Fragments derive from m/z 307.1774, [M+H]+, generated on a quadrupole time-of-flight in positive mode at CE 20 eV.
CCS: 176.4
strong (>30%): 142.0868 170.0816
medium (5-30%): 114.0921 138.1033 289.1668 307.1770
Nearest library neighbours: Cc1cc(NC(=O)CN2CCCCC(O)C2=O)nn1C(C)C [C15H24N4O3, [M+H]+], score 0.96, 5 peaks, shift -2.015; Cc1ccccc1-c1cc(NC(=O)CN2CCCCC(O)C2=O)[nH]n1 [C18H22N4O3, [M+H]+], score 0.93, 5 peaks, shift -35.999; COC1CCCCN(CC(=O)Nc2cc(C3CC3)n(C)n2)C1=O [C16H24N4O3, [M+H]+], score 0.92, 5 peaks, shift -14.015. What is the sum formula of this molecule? C15H22N4O3. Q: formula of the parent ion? C15H23N4O3+. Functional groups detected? amide, lactam, alcohol, pyrazole. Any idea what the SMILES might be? O=C(CN1CCCCC(O)C1=O)Nc1cc2n(n1)CCCC2.
